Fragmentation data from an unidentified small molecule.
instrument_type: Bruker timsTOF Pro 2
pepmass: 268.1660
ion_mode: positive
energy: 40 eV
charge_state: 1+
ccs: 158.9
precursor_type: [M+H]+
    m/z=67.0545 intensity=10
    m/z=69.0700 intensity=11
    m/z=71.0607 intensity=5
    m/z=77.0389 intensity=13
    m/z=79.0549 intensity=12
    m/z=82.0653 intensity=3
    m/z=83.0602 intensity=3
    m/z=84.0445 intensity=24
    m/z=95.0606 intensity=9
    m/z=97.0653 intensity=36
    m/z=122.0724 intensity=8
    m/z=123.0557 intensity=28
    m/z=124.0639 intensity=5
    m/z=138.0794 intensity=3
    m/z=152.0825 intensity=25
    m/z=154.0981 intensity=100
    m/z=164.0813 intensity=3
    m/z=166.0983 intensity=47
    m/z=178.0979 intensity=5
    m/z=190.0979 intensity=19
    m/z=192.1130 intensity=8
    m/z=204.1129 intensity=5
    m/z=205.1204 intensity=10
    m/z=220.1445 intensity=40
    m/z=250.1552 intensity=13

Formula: C13H21N3O3
Smiles: COc1cc(C)nc(N(C)CC2(O)CCOCC2)n1
